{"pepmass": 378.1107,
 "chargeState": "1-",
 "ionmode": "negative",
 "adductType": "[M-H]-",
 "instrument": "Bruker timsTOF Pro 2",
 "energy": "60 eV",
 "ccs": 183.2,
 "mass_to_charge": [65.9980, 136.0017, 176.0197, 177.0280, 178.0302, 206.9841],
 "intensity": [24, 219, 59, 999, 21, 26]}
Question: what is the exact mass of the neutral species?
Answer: 379.1177
Question: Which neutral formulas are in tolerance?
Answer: C14H23Cl2N5O3 (+0.5 ppm), C15H20F3N3O3S (+0.6 ppm), C10H18F5N7OS (-9.0 ppm); 124 CHNOPSFCl formulas within 10 ppm
Question: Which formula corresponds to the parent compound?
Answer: C15H20F3N3O3S
Question: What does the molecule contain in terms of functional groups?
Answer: amide, pyrimidine, trifluoromethyl
Question: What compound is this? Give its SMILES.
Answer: CC1CCC(NC(=O)CS(=O)Cc2nc(O)cc(C(F)(F)F)n2)CC1
